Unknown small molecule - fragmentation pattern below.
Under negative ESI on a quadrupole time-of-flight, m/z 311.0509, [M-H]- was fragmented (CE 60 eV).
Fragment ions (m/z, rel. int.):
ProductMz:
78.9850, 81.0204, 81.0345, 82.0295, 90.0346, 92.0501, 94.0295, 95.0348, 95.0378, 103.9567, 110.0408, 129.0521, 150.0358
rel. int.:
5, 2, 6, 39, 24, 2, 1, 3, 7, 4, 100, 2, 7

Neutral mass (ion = [M-H]-): 311.0509 + 1.0073 = 312.0582 Da.
formula_candidates=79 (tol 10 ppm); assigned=C13H13FN2O4S; error=+0.5 ppm; rdbe=8
Going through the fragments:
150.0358 C8H5FNO-, loss of C5H7NO3S
110.0408 C6H5FN-, loss of C7H7NO4S
103.9567 C2O3S-, loss of C11H12FN2O
95.0378 C5H5NO-, loss of C8H7FNO3S
90.0346 C6H4N-, loss of C7H8FNO4S
82.0295 C4H4NO-, loss of C9H8FNO3S
81.0345 C5H5O-, loss of C8H7FN2O3S
78.9850 CH3O2S-, loss of C12H9FN2O2
Suggested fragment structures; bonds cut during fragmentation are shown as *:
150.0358 *CC(=O)Nc1ccccc1F
110.0408 *Nc1ccccc1F
103.9567 *C(=O)CS(*)(=O)=O
95.0378 *Cc1cc(C)on1
Solution: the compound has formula C13H13FN2O4S and SMILES Cc1cc(CS(=O)(=O)CC(=O)Nc2ccccc2F)no1.
